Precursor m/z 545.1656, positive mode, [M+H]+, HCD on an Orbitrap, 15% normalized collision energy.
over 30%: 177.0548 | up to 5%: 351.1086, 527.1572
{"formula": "C27H28O12", "diagnostic_ions": "177.0548 = feruloyl acylium", "class": "Organic oxygen compounds > Organooxygen compounds > Alcohols and polyols", "smiles": "OC1(C(=O)O)CC(O)C(OC(=O)C=Cc2ccc(O)c(OC)c2)C(OC(=O)C=Cc2ccc(O)c(OC)c2)C1", "name": "4,5-Diferuloylquinic acid"}
